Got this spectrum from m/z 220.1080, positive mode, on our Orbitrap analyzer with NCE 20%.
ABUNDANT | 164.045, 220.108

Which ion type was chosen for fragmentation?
[M+H]+
Molecular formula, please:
C11H13N3O2
Which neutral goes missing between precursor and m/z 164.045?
C4H8
double_bond_equivalents:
7
Identify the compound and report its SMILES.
OC(=O)c1cnc2c(cnn2C(C)CC)c1
